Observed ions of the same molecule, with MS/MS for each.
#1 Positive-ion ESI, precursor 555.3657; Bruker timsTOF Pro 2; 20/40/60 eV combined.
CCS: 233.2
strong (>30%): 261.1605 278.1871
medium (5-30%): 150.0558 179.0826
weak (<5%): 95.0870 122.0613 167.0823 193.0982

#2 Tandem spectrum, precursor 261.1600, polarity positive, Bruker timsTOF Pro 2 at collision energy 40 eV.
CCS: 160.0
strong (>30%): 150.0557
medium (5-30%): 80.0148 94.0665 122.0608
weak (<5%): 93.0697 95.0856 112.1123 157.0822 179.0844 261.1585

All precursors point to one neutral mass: 277.1792 from 555.3657 as [2M+H]+; 277.1793 from 261.1600 as [M+H-NH3]+.
1. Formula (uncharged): C15H23N3O2
2. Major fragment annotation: from the [2M+H]+ precursor, 278.1871 C15H24N3O2+, 261.1605 C15H21N2O2+, 193.0982 C10H13N2O2+, 179.0826 C9H11N2O2+, 150.0558 C8H8NO2+
3. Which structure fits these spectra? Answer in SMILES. CC(N)C1CCN(C(=O)c2onc3c2CCCC3)CC1
